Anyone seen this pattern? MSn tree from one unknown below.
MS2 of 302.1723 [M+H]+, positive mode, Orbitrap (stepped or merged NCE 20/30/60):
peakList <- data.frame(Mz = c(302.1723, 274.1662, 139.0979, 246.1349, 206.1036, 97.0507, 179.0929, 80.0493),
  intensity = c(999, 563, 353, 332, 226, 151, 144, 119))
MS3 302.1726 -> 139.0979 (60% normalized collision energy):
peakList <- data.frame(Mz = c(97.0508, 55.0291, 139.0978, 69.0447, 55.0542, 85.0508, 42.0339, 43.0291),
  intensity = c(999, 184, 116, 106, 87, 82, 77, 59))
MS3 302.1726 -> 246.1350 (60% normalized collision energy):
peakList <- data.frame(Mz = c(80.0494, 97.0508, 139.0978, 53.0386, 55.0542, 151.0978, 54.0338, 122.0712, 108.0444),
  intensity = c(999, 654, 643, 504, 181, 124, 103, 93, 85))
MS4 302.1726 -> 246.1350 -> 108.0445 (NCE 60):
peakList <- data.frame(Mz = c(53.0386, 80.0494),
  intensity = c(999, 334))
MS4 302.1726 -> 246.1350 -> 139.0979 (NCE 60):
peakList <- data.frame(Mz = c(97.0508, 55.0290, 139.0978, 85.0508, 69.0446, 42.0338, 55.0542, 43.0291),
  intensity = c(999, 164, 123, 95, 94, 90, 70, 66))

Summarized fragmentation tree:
C14H20N7O+ -(C8H9N3O)-> C6H11N4+
C14H20N7O+ -(C2H4N2)-> C12H16N5O+ -(C6H5NO)-> C6H11N4+
1. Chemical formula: C14H19N7O
2. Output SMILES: C1(C)CN(C(=O)c2cn(CC3CCC3)nn2)c2ncnn2C1
